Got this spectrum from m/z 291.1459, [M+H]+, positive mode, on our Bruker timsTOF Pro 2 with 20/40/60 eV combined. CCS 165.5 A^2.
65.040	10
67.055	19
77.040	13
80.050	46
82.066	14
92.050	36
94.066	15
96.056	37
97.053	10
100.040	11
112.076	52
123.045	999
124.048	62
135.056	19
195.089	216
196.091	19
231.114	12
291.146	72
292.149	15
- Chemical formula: C14H18N4O3
- Putative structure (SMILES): COC1CN(C(=O)c2oc(C)cc2C)CC1c1c[nH]nn1
